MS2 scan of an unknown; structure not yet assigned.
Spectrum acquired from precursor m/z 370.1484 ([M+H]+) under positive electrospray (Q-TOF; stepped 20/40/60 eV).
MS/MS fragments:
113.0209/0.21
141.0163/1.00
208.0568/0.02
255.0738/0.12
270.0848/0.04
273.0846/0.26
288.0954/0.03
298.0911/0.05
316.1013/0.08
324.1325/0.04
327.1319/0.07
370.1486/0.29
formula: C19H17F2N5O
groups: amide; benzene ring; aryl fluoride
smiles: Cc1cccc(-c2nnnn2C2CC2C)c1NC(=O)c1cc(F)ccc1F
